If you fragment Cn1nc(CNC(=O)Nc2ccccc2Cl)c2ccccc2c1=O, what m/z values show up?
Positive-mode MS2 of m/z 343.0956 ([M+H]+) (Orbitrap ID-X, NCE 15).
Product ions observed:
173.0711 100 C10H9N2O+
190.0977 16 C10H12N3O+
216.0772 36 C11H10N3O2+
343.0966 9 C17H16ClN4O2+
